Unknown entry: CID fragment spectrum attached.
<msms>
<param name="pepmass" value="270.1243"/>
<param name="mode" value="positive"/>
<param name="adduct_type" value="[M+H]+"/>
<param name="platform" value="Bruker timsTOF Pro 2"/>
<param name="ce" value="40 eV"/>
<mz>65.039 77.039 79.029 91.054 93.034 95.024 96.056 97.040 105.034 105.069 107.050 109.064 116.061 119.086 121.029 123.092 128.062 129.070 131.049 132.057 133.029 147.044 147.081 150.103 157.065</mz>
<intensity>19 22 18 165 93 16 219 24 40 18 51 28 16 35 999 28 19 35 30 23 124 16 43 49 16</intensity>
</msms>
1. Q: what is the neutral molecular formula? C15H15N3O2
2. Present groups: amide; benzene ring
3. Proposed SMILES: O=C(Nc1cnccn1)c1ccccc1OCC1CC1
